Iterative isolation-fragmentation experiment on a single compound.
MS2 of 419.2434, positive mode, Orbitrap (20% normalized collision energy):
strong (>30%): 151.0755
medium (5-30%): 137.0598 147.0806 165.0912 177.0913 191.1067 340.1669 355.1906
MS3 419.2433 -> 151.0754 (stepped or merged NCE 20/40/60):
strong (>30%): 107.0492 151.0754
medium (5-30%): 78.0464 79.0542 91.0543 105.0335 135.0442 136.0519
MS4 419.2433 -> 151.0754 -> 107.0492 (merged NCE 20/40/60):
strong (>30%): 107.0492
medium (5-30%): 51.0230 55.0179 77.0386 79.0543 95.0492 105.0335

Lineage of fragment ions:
C24H35O6+ -(C15H24O4)-> C9H11O2+ -(C2H4O)-> C7H7O+
ADDUCT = [M+H]+
FORMULA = C24H34O6
CLASS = Dibenzylbutane lignans
NP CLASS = Shikimates and Phenylpropanoids / Lignans
NAME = Phyllanthin
SMILES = COCC(Cc1ccc(OC)c(OC)c1)C(COC)Cc1ccc(OC)c(OC)c1
REPORTED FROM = Phyllanthus niruri, Phyllanthus amarus, Phyllanthus urinaria, Phyllanthus debilis
